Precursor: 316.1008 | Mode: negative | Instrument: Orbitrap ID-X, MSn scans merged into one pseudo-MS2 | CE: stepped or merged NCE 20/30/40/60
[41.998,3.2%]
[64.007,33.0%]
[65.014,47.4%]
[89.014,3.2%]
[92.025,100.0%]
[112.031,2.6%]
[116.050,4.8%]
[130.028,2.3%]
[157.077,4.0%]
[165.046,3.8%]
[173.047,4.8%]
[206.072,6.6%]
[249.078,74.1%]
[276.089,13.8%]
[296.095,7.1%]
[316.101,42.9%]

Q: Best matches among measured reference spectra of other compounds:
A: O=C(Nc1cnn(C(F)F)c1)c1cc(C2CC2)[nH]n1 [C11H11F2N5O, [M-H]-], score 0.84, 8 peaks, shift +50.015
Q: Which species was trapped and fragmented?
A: [M-H]-
Q: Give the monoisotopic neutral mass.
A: 317.1088
Q: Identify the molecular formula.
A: C15H13F2N5O
Q: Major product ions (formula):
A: 249.078 C14H9N4O-, 92.025 C4H2N3-, 65.014 C3HN2-
Q: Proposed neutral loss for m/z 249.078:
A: CH3F2N
Q: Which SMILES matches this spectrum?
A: c1c(C(=O)Nc2cnn(C(F)F)c2)c(C)nn1-c1ccccc1
